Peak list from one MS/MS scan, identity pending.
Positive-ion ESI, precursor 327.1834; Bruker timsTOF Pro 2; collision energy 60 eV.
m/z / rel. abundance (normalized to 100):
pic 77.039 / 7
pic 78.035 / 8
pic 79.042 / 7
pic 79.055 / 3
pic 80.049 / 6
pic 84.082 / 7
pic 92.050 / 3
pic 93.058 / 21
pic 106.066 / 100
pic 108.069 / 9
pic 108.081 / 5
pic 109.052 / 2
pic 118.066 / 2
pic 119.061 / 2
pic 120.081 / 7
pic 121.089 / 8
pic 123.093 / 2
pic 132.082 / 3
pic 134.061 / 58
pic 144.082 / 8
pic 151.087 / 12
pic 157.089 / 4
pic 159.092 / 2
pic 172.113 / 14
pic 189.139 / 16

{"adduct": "[M+NH4]+", "formula": "C15H23N3O2S", "smiles": "Cc1cccc(N2CCC(N3CCS(=O)(=O)CC3)CC2)n1", "name": "4-[1-(6-methylpyridin-2-yl)piperidin-4-yl]-1lambda6-thiomorpholine-1,1-dione"}
